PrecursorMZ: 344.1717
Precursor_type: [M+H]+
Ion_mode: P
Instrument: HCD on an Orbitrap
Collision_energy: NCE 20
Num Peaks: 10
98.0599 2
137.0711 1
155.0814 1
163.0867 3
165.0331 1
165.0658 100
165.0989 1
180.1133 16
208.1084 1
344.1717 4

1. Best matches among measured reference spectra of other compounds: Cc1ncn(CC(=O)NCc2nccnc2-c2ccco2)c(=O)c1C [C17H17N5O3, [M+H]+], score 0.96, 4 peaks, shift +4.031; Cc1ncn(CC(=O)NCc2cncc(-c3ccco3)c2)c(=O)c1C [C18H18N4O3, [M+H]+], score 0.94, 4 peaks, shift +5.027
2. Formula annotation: C17H21N5O3
3. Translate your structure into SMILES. Cc1ncn(CC(=O)NCCn2nc(C3CC3)ccc2=O)c(=O)c1C
